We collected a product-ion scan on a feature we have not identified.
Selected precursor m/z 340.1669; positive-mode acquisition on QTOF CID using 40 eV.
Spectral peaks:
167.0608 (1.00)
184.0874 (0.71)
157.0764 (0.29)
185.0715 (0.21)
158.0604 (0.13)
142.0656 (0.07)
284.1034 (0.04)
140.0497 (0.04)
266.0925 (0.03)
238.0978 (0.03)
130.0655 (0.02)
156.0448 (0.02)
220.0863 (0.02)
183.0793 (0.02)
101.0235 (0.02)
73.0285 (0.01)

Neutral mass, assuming [M+H]+: 340.1669 - 1.0073 = 339.1596 Da.
Candidate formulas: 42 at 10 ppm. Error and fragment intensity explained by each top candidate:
C10H26N7O2PS -3.0 ppm, 74%
C17H18FN7 -3.4 ppm, 80%
C10H23FN7O3P +3.6 ppm, 78%
C19H21N3O3 +3.9 ppm, 99%
C9H19F2N9O3 +5.1 ppm, 97%
Equal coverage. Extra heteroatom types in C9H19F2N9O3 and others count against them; C19H21N3O3 stands (+3.9 ppm, RDBE 11).
How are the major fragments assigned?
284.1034 C15H14N3O3+, loss of butene (C4H8)
266.0925 C15H12N3O2+, loss of C4H10O
184.0874 C11H10N3+, loss of C8H12O3
142.0656 C10H8N+, loss of C9H14N2O3
140.0497 C10H6N+, loss of C9H16N2O3
Observed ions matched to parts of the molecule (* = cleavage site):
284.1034 *OC(=O)CCc1nc(Cc2cccc3cccnc23)no1
266.0925 *C(=O)CCc1nc(Cc2cccc3cccnc23)no1
142.0656 *Cc1cccc2cccnc12
140.0497 *Cc1cccc2cccnc12
Best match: tert-butyl 3-{3-[(quinolin-8-yl)methyl]-1,2,4-oxadiazol-5-yl}propanoate (C19H21N3O3), SMILES CC(C)(C)OC(=O)CCc1nc(Cc2cccc3cccnc23)no1
